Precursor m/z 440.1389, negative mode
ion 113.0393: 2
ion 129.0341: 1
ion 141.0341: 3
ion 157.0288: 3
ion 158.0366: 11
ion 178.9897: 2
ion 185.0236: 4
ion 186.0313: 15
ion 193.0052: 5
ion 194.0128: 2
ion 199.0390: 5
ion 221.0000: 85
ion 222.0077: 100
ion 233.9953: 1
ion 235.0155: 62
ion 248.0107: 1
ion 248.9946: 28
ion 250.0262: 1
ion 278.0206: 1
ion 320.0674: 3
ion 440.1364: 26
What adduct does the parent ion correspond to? [M-H]-
Monoisotopic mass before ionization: 441.1455
What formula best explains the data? C23H24ClN3O4
Formula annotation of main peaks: 221.0000 C11H6ClO3-; 185.0236 C11H5O3-; 141.0341 C10H5O-
Proposed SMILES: Cc1c(CC(=O)N2CCN(CCc3ccccn3)CC2)c(=O)oc2cc(O)c(Cl)cc12
Instrument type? Orbitrap ID-X, MSn scans merged into one pseudo-MS2
Collision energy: merged NCE 20/40/60
